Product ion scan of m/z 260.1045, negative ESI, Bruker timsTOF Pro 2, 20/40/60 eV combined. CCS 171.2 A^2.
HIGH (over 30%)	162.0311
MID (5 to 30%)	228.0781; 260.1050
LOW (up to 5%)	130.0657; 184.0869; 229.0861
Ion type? [M-H]-. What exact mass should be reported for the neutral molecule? 261.1113. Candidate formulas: C13H15N3O3 (+1.7 ppm), C8H18F3N3OS (-1.9 ppm), C9H19F3NO2P (+4.7 ppm), C8H16ClN7O (+4.9 ppm); 15 CHNOPSFCl formulas within 10 ppm. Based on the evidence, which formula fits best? C13H15N3O3. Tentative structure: COCC(C)=CCn1c(-c2ccncc2)noc1=O.
